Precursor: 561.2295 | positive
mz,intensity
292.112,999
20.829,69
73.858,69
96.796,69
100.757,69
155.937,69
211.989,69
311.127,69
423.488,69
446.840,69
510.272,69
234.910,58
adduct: [2M+Na]+
neutral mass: 269.1198
formula: C12H19N3O2S
rdbe: 5
smiles: CCNc1ncc(C(=O)NC2CCCCC2O)s1
instrument: Bruker timsTOF Pro 2
collision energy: 20 eV
ccs: 234.7
